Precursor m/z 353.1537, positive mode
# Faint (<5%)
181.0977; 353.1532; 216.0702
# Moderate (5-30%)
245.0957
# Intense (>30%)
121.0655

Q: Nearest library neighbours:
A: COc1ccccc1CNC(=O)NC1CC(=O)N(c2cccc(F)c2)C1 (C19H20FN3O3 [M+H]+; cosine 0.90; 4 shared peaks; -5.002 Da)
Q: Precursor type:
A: [M+H]+
Q: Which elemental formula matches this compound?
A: C17H24N2O4S
Q: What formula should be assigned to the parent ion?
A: C17H25N2O4S+
Q: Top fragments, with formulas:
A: 245.0957 C10H17N2O3S+; 181.0977 C9H13N2O2+; 121.0655 C8H9O+
Q: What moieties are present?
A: amide; lactam; methoxy; benzene ring
Q: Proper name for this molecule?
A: N-(1-methanesulfinylpropan-2-yl)-1-[(4-methoxyphenyl)methyl]-5-oxopyrrolidine-3-carboxamide
Q: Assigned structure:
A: COc1ccc(CN2CC(C(=O)NC(C)CS(C)=O)CC2=O)cc1
Q: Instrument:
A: Bruker timsTOF Pro 2
Q: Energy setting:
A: 20 eV
Q: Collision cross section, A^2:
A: 177.7
